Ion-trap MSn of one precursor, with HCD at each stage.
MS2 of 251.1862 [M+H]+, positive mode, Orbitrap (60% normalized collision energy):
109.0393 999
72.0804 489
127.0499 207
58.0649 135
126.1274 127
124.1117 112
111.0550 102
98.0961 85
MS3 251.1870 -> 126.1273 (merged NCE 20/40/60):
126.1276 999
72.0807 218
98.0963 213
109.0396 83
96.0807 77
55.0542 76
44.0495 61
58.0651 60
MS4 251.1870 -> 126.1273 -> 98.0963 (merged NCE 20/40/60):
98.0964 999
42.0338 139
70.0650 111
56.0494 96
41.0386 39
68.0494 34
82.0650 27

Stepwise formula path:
C13H23N4O+ -(C5H7N3O)-> C8H16N+ -(C2H4)-> C6H12N+
Question: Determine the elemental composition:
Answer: C13H22N4O
Question: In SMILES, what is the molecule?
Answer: c1(C(=O)NCC2CCCN(CC)C2)ccn(C)n1
